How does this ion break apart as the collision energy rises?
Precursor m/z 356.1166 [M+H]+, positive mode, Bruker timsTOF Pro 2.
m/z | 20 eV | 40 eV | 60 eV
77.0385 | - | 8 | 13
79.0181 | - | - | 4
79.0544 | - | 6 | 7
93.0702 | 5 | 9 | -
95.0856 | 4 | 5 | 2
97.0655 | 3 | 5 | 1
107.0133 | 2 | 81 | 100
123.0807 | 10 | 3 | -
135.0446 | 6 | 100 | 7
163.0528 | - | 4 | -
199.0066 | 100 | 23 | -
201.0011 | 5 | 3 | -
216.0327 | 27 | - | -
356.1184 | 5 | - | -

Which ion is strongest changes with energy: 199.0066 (C8H7O4S+) at the low end, 107.0133 (C6H3O2+) at the high end.
Q: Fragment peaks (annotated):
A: 216.0327 C8H10NO4S+, 199.0066 C8H7O4S+, 135.0446 C8H7O2+, 107.0133 C6H3O2+, 77.0385 C6H5+
Q: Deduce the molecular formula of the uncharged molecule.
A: C16H21NO6S
Q: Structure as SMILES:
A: O=S(=O)(NC1CC(O)C12CCOCC2)c1cccc2c1OCCO2
